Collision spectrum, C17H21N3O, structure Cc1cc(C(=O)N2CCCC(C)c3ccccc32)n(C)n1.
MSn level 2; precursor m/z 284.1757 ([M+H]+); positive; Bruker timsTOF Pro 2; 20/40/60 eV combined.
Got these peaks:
<pre>
- 284.1765[100]
- 160.0764[6]
- 146.0607[31]
- 142.0659[5]
- 132.0811[2]
- 132.0449[17]
- 130.0649[2]
- 128.0500[57]
- 123.0557[13]
- 118.0654[6]
- 117.0575[3]
- 115.0545[3]
- 104.0500[3]
- 101.0388[5]
- 91.0543[3]
- 77.0387[4]
</pre>
